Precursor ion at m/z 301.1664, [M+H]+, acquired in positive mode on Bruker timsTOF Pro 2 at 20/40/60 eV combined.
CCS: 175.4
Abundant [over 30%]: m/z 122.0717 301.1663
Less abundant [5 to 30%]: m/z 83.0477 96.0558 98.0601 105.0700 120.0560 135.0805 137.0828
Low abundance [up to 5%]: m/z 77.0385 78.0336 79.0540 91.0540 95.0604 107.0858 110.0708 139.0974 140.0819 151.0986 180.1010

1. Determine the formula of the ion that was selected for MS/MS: C16H21N4O2+
2. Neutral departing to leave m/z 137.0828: C10H12O2
3. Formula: C16H20N4O2
4. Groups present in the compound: amide, benzene ring
5. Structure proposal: Cc1ccc(OCC(=O)NC2CCc3ncnn3C2)cc1C
6. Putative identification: 2-(3,4-dimethylphenoxy)-N-{5H,6H,7H,8H-[1,2,4]triazolo[1,5-a]pyridin-6-yl}acetamide
